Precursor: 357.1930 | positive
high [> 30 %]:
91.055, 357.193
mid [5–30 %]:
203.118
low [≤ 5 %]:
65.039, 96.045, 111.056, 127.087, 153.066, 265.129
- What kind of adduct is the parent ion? [M+H]+
- What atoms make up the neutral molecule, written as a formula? C19H24N4O3
- Label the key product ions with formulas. 203.118 C12H15N2O+; 91.055 C7H7+
- Does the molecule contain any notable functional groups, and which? amide; tertiary amine; benzene ring; pyrrolidine
- What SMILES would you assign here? c1c(CN(C)C(=O)C(=O)NC2CCN(Cc3ccccc3)C2)noc1C
- Name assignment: N'-(1-benzylpyrrolidin-3-yl)-N-methyl-N-[(5-methyl-1,2-oxazol-3-yl)methyl]ethanediamide
- Instrument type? Bruker timsTOF Pro 2
- Energy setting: 20/40/60 eV combined
- Collision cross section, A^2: 182.8
